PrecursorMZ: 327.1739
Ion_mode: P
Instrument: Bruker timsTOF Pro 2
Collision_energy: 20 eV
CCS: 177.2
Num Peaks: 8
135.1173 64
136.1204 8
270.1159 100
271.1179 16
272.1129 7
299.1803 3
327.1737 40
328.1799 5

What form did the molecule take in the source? [M+H]+. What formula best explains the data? C16H26N2O3S. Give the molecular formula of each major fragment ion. 299.1803 C15H27N2O2S+, 270.1159 C13H20NO3S+, 135.1173 C10H15+. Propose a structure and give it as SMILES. C1C2CC3CC1CC(C(=O)NCCS(=O)(=O)NC1CC1)(C2)C3. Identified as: N-[2-(cyclopropylsulfamoyl)ethyl]adamantane-1-carboxamide.
